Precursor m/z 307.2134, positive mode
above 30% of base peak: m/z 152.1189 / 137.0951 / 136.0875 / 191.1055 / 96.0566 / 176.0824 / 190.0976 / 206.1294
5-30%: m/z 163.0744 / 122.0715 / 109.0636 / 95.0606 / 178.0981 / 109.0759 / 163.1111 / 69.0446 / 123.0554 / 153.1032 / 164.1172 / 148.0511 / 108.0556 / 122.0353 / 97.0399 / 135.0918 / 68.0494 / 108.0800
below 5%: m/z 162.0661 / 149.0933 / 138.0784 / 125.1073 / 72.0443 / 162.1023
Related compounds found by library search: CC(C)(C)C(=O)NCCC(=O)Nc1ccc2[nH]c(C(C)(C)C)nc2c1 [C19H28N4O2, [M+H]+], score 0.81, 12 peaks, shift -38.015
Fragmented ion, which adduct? [M+H]+
MONOISOTOPIC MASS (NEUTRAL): 306.2056
Which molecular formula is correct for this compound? C16H26N4O2
Peak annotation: 190.0976 C10H12N3O+, 176.0824 C9H10N3O+, 152.1189 C8H14N3+, 136.0875 C7H10N3+, 96.0566 C4H6N3+
What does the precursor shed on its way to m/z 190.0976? C6H15NO
Give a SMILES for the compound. CC(C)(C)C(=O)NCCC(=O)Nc1cnc(C(C)(C)C)nc1
Which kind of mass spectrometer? Bruker timsTOF Pro 2
Which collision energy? 60 eV
Collision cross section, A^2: 183.8
